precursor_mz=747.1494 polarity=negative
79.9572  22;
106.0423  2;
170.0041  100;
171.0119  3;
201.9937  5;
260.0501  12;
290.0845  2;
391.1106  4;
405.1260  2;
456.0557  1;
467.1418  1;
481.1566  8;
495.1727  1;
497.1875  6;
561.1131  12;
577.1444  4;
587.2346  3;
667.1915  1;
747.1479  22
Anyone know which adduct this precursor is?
[M-H]-
Deduce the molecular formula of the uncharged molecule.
C37H36N2O9S3
The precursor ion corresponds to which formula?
C37H35N2O9S3-
Annotated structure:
CCN(Cc1cccc(S(=O)(=O)[O-])c1)c1ccc(C(=C2C=CC(=[N+](CC)Cc3cccc(S(=O)(=O)O)c3)C=C2)c2ccccc2S(=O)(=O)O)cc1
Assigned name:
Brillant blue
Which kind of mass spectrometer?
Orbitrap ID-X, MSn scans merged into one pseudo-MS2
Energy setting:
stepped or merged NCE 20/40/45/60
